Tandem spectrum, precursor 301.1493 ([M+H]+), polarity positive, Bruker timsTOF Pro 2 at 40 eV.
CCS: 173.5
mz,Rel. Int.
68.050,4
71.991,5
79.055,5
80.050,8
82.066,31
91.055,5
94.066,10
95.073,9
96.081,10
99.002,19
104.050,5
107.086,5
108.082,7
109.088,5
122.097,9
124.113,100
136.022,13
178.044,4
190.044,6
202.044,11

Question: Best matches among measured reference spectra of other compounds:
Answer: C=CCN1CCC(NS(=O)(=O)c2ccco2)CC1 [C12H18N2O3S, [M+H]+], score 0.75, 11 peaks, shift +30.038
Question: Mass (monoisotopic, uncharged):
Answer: 300.1409
Question: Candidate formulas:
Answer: C17H26Cl2 (+2.9 ppm), C16H20N4S (+3.9 ppm), C14H22FN2O2P (+5.8 ppm), C13H18F2N4O2 (+7.5 ppm), C10H25N2O6P (-10.0 ppm); 29 CHNOPSFCl formulas within 10 ppm
Question: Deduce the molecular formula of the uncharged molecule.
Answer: C16H20N4S
Question: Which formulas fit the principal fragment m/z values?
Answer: 202.044 C10H8N3S+, 124.113 C8H14N+, 82.066 C5H8N+
Question: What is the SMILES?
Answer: N(c1nc(-c2ccccc2)ns1)C1CC(C)N(C2CC2)C1
